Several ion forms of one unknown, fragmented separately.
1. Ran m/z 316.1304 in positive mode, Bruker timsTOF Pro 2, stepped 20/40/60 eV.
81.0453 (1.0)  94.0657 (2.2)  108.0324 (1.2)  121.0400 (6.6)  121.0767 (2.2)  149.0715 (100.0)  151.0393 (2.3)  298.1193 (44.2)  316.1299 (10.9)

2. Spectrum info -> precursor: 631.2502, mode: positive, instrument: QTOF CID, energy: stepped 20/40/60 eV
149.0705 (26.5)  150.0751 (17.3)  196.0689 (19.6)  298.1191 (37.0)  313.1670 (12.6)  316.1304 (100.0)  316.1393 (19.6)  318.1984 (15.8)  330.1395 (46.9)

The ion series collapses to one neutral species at 315.1231 from 316.1304 as [M+H]+; 315.1215 from 631.2502 as [2M+H]+.
{"formula": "C16H17N3O4", "fragments": "from the [M+H]+ precursor, 298.1193 C16H16N3O3+; 149.0715 C8H9N2O+; 121.0400 C6H5N2O+", "smiles": "COc1cc(NC(=O)c2cnn3c2CCCC3)ccc1C(=O)O"}
